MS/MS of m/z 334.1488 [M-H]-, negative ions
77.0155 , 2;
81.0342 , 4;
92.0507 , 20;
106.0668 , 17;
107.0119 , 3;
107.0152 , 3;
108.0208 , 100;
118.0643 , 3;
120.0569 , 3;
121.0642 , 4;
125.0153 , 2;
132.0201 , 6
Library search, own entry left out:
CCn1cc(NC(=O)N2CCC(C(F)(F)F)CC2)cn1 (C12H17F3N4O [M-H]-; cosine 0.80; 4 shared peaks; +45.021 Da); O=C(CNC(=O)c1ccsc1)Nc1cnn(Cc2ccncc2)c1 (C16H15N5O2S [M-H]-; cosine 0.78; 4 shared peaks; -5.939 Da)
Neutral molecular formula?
C16H19F2N5O
Write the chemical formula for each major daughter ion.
108.0208 C4H2N3O-; 106.0668 C7H8N-; 92.0507 C6H6N-
Which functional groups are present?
aniline nitrogen; urea; benzene ring; piperazine; pyrazole
Structure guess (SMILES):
O=C(Nc1cnn(CC(F)F)c1)N1CCN(c2ccccc2)CC1
MS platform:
Bruker timsTOF Pro 2
Collision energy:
60 eV
CCS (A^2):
186.0
